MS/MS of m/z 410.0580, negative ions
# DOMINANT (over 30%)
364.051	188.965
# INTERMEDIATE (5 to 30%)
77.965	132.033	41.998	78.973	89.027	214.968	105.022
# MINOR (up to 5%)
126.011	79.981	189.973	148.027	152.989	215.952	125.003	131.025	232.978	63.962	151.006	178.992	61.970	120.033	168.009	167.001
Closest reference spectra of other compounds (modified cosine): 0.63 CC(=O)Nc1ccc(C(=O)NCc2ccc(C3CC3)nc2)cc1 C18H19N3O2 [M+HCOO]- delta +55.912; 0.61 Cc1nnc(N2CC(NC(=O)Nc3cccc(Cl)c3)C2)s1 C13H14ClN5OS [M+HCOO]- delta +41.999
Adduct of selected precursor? [M+HCOO]-
Formula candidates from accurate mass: C15H18Cl2FNO4 (+0.3 ppm), C16H16ClN3O3S (-0.8 ppm), C11H17Cl2N7OS (+1.5 ppm); 65 CHNOPSFCl formulas within 5 ppm
Molecular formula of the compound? C16H16ClN3O3S
Any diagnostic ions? 41.998 = cyanate
Groups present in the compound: amide; aniline nitrogen; sulfonamide; benzene ring; aryl chloride
Title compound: Indapamide
Which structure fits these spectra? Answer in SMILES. c1(C(=O)NN2c3ccccc3CC2C)ccc(Cl)c(S(N)(=O)=O)c1
Instrument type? Orbitrap ID-X, MSn scans merged into one pseudo-MS2
Energy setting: stepped or merged NCE 15/20/40/60
